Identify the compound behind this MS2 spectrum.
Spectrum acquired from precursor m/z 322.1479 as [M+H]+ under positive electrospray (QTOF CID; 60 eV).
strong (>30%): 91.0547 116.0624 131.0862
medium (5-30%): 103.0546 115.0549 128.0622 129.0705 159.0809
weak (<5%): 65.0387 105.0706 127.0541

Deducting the [M+H]+ adduct from the precursor gives 322.1479 - 1.0073 = 321.1406 Da.
Formula: C17H23NO3S, +2.4 ppm, RDBE 7 (one of 33 candidates at 10 ppm).
Explaining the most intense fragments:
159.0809 C11H11O+, loss of C6H13NO2S
131.0862 C10H11+, loss of C7H13NO3S
129.0705 C10H9+, loss of C7H15NO3S
128.0622 C10H8+, loss of C7H16NO3S
116.0624 C9H8+, loss of C8H16NO3S
115.0549 C9H7+, loss of C8H17NO3S
91.0547 C7H7+, loss of C10H17NO3S; benzyl/tropylium
Structural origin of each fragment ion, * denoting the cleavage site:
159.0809 *C(=O)c1ccc(C)c2c1CCC2
131.0862 *c1ccc(C)c2c1CCC2
129.0705 *c1ccc(C)c2c1CCC2
116.0624 *c1ccc(*)c2c1CCC2
Best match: Cc1ccc(C(=O)N(CCS(C)(=O)=O)C2CC2)c2c1CCC2 [C17H23NO3S]
Be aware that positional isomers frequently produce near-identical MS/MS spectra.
